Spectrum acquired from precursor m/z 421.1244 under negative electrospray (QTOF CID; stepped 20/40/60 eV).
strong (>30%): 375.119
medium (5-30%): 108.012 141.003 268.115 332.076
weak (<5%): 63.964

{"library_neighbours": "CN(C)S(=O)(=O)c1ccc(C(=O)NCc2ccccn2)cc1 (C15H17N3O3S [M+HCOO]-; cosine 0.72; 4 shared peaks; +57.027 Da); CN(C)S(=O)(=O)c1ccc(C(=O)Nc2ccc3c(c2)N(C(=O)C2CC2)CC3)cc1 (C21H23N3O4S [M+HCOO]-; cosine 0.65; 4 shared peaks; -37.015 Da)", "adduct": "[M+HCOO]-", "candidate_formulas": "C19H21FN2O3S (+1.3 ppm), C13H23F3N2O5S (-4.7 ppm), C15H21FN2O8 (-5.3 ppm), C16H22ClF5O2 (+8.9 ppm), C16H31Cl2FS2 (+9.0 ppm); 128 CHNOPSFCl formulas within 10 ppm", "formula": "C19H21FN2O3S", "fragments": "375.119 C19H20FN2O3S-; 332.076 C17H15FNO3S-; 268.115 C17H15FNO-; 108.012 C2H6NO2S-", "smiles": "CN(C)S(=O)(=O)c1ccccc1CNC(=O)C1CC1c1ccc(F)cc1"}
